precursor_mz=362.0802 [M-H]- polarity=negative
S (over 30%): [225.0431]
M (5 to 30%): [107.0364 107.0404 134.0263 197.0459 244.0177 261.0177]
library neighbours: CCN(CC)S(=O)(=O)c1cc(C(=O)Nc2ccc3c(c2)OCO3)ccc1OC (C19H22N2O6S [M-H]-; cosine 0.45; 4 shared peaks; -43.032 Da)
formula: C18H18ClNO5
fragments: 244.0177 C13H7ClNO2-; 225.0431 C13H7NO3-; 134.0263 C7H4NO2-
smiles: COc1cccc(Cl)c1C(=O)Nc1ccc(OCCCC(=O)O)cc1
name: 4-[4-(2-chloro-6-methoxybenzamido)phenoxy]butanoic acid
instrument: Bruker timsTOF Pro 2
collision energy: 40 eV
ccs: 176.5
